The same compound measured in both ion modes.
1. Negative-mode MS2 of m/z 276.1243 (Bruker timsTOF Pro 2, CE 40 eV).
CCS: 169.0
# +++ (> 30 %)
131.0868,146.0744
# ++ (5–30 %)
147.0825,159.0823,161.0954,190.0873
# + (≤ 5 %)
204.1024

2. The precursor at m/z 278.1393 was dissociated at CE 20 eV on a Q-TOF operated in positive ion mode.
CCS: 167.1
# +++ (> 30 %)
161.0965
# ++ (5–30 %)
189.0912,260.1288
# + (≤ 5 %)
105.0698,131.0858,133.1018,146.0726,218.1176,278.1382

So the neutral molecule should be 277.1316 from 276.1243 as [M-H]-; 277.1320 from 278.1393 as [M+H]+.
{"formula": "C15H19NO4", "fragments": "from the [M+H]+ precursor, 260.1288 C15H18NO3+; 218.1176 C13H16NO2+; 189.0912 C12H13O2+; 161.0965 C11H13O+", "smiles": "COc1cc(C2(C(=O)NCCC(=O)O)CC2)ccc1C", "name": "3-{[1-(3-methoxy-4-methylphenyl)cyclopropyl]formamido}propanoic acid"}
